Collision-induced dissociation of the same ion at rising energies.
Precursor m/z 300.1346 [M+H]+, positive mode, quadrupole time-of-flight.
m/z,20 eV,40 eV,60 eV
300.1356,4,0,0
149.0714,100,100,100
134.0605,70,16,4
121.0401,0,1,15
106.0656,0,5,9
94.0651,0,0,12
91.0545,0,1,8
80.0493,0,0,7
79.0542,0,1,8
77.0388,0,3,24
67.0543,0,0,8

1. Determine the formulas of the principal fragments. 149.0714 C8H9N2O+, 134.0605 C8H8NO+, 121.0401 C6H5N2O+, 94.0651 C6H8N+, 77.0388 C6H5+
2. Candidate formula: C16H17N3O3
3. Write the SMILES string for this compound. Cc1cc(C(=O)O)ccc1NC(=O)c1n[nH]c2c1CCCC2
